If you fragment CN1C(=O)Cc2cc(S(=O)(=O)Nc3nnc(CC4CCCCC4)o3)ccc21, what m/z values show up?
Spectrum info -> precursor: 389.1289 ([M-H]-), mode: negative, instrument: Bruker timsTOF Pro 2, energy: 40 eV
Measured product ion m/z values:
MZ           rel_int
103.968      2
145.053      3
146.061      26
210.023      48
232.019      2
250.030      100
